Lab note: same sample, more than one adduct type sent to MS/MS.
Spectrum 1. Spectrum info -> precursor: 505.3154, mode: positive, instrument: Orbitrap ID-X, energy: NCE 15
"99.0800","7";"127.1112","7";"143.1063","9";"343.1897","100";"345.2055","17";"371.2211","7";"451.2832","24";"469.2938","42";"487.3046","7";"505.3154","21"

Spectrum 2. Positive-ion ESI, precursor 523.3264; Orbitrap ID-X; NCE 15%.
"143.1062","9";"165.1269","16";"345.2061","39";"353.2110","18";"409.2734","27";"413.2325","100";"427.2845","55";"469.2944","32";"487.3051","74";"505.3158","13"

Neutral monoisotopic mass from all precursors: 522.3187 from 505.3154 as [M+H-H2O]+; 522.3191 from 523.3264 as [M+H]+.
{"formula": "C29H46O8", "fragments": "from the [M+H-H2O]+ precursor, 469.2938 C29H41O5+; 451.2832 C29H39O4+; 345.2055 C21H29O4+; 343.1897 C21H27O4+; 143.1063 C8H15O2+", "class": "Steroids and steroid derivatives", "np_class": "Terpenoids > Steroids", "smiles": "C12(C)CCC3C(=CC(=O)C4CC(O)C(OC(C)=O)CC43C)C1(O)CCC2C(C)(O)C(O)CCC(C)(C)O", "name": "2-O-Acetyl-20-hydroxyecdysone"}
